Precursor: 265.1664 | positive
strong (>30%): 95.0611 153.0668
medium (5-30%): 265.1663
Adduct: [M+H]+
Neutral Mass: 264.1586
Formula: C13H20N4O2
Fragments: 153.0668 C7H9N2O2+, 95.0611 C5H7N2+
Rdbe: 6
Smiles: Cn1ccnc1COCC(=O)N1CC2CCC2(N)C1
Instrument: Bruker timsTOF Pro 2
Collision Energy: 20/40/60 eV combined
Ccs: 163.1
